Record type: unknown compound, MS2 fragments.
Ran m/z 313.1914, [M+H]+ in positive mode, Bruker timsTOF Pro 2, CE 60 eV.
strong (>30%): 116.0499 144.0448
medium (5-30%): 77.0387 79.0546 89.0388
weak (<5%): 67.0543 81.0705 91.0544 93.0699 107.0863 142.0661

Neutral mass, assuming [M+H]+: 313.1914 - 1.0073 = 312.1841 Da.
Of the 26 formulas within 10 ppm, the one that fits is C19H24N2O2 (+1.1 ppm, RDBE 9).
Formulas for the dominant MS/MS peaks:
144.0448 C9H6NO+, loss of C10H19NO
116.0499 C8H6N+, loss of C11H19NO2
93.0699 C7H9+, loss of C12H16N2O2
91.0544 C7H7+, loss of C12H18N2O2
79.0546 C6H7+, loss of C13H18N2O2
77.0387 C6H5+, loss of C13H20N2O2; phenyl
For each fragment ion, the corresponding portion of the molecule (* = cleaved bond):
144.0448 *C(=O)c1cccc2cc[nH]c12
116.0499 *c1cccc2cc[nH]c12
93.0699 *CC1(*)CCCCC1
79.0546 *C1(*)CCCCC1
Assigned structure O=C(NC1CCOC2(CCCCC2)C1)c1cccc2cc[nH]c12; molecular formula C19H24N2O2.
